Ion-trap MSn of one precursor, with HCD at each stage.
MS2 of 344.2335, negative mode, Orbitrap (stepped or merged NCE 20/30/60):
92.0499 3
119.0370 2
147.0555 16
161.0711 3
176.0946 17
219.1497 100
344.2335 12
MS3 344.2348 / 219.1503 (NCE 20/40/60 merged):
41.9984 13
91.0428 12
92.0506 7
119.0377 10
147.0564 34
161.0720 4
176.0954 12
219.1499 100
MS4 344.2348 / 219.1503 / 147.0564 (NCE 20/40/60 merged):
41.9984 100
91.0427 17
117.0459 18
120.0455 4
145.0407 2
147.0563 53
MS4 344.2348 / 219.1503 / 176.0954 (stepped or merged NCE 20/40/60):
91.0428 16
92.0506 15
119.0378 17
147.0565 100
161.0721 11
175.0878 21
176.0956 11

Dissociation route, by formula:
C20H30N3O2-, minus C7H11NO gives C13H19N2O-, minus C5H12 gives C8H7N2O-
C20H30N3O2-, minus C7H11NO gives C13H19N2O-, minus C3H7 gives C10H12N2O-
{"adduct": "[M-H]-", "formula": "C20H31N3O2", "smiles": "O=C(Nc1ccc(C(=O)N(CCC)CCC)cc1)NC1CCCCC1"}
